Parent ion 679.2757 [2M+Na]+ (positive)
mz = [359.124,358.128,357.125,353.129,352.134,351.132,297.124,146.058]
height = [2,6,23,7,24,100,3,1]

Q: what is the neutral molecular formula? C18H20N2O4. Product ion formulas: 351.132 C18H20N2NaO4+; 297.124 C17H17N2O3+. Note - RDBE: 10. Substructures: ester, amide, methoxy, benzene ring. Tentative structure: CCc1cccc(C(=O)OC)c1NC(=O)c1noc2c1CCCC2. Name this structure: methyl 3-ethyl-2-(4,5,6,7-tetrahydro-1,2-benzoxazole-3-amido)benzoate. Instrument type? Bruker timsTOF Pro 2. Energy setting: 40 eV. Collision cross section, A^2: 258.3.
